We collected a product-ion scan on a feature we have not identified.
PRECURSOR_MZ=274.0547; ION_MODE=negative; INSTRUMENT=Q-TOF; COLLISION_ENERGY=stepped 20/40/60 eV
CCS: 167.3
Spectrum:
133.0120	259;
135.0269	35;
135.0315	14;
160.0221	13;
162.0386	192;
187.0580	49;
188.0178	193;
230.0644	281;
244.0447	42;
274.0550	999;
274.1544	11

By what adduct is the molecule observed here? [M-H]-. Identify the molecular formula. C14H13NO3S. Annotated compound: 1-[(1-benzothiophen-3-yl)methyl]-5-oxopyrrolidine-3-carboxylic acid. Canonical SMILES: c12ccccc1scc2CN1CC(C(=O)O)CC1=O.
